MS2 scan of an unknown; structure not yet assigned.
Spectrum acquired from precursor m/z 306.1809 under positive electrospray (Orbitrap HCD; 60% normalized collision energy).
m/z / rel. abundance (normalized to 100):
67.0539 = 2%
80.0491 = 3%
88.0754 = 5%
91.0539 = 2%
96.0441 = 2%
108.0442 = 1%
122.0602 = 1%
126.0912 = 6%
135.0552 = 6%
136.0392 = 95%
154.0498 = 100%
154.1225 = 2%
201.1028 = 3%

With [M+H]+ as the ion type, we get M = 306.1809 - 1.0073 = 305.1736.
Within 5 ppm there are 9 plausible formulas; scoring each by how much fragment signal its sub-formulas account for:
C14H25F2N3S -0.3 ppm, 47%
C16H23N3O3 -1.0 ppm, 99%
C10H24N7O2P +2.3 ppm, 12%
C9H20FN9O2 +4.0 ppm, 12%
The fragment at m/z 136.0392 argues against C14H25F2N3S, since only C16H23N3O3 gives a fit, namely C7H6NO2+.
The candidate C16H23N3O3 wins on explained fragment intensity; error -1.0 ppm, RDBE 7.
Proposed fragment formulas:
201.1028 C12H13N2O+, loss of C4H11NO2
136.0392 C7H6NO2+, loss of C9H18N2O
135.0552 C7H7N2O+, loss of C9H17NO2
126.0912 C7H12NO+, loss of C9H12N2O2
88.0754 C4H10NO+, loss of C12H14N2O2
Substructures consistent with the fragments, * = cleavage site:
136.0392 *C(=O)c1cccn(C)c1=O
88.0754 *N1CCOCC1
So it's Cn1cccc(C(=O)NCC2(N3CCOCC3)CCC2)c1=O, which fits C16H23N3O3.
